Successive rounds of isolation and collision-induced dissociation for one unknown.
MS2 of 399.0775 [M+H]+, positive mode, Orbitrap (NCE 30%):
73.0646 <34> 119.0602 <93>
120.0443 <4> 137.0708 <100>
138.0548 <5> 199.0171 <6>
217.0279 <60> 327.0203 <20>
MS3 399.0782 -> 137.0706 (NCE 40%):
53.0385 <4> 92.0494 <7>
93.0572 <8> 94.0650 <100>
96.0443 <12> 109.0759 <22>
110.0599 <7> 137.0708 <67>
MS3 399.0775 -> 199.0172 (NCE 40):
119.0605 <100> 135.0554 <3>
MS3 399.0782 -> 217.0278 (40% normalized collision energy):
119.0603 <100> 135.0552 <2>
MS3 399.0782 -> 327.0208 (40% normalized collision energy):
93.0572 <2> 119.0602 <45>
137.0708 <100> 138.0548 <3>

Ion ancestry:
C17H20ClN2O5S+ -(C10H11ClO4S)-> C7H9N2O+
C17H20ClN2O5S+ -(C10H13ClO2)-> C7H7N2O3S+
C17H20ClN2O5S+ -(C4H8O)-> C13H12ClN2O4S+
Q: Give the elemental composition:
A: C17H19ClN2O5S
Q: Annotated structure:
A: COCC(C)Oc1ccc(Cl)cc1S(=O)(=O)NC(=O)c1ccnc(C)c1
